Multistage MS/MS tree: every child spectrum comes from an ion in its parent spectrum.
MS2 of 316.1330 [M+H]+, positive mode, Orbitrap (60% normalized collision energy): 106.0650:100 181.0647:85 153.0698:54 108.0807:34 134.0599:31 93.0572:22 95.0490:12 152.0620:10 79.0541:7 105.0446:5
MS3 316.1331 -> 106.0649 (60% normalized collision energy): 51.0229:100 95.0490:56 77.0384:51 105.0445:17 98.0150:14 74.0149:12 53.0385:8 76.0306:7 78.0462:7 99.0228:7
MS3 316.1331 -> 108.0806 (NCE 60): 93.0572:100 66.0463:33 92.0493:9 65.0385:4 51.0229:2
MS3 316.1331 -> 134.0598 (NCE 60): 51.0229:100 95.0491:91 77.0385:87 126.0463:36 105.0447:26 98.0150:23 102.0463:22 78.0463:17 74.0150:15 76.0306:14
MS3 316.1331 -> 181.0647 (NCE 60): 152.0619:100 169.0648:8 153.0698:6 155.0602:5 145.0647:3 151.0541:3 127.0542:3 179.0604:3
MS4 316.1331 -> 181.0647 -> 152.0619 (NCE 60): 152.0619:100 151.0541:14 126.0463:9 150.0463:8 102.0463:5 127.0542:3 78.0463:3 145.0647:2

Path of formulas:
C21H18NO2+ -(C14H10O2)-> C7H8N+
C21H18NO2+ -(C14H8O2)-> C7H10N+
C21H18NO2+ -(C13H10O)-> C8H8NO+
C21H18NO2+ -(C8H9NO)-> C13H9O+ -(CHO)-> C12H8+
Question: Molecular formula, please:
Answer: C21H17NO2
Question: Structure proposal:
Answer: CN(C(=O)Cc1coc2ccc3ccccc3c12)c1ccccc1
Question: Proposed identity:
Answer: N-methyl-2-naphtho[2,1-b]furan-1-yl-N-phenylacetamide
